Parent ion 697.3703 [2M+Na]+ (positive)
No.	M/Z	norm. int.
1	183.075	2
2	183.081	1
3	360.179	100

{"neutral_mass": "337.1903", "formula": "C19H23N5O", "fragments": "360.179 C19H23N5NaO+", "groups": "amide; aniline nitrogen; benzene ring; imidazole; pyrimidine", "smiles": "Cc1cc(C)n2cc(CNc3ccccc3CC(=O)N(C)C)nc2n1", "name": "2-{2-[({5,7-dimethylimidazo[1,2-a]pyrimidin-2-yl}methyl)amino]phenyl}-N,N-dimethylacetamide", "instrument": "Bruker timsTOF Pro 2", "collision_energy": "60 eV", "ccs": "252.3"}
